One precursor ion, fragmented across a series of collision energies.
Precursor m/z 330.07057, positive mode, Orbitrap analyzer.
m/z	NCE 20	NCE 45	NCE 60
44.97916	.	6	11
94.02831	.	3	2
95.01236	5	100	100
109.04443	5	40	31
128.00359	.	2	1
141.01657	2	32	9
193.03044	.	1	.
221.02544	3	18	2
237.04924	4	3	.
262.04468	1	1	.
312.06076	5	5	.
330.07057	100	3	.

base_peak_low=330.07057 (C16H13FN3O2S+); base_peak_high=95.01236 (C5H3O2+)
adduct: [M+H]+
fragments: 221.02544 C9H7N3O2S+; 141.01657 C7H6FS+; 109.04443 C7H6F+; 95.01236 C5H3O2+; 44.97916 CHS+
formula: C16H12FN3O2S
smiles: O=C(Nc1ccc(SCc2ccccc2F)nn1)c1ccco1
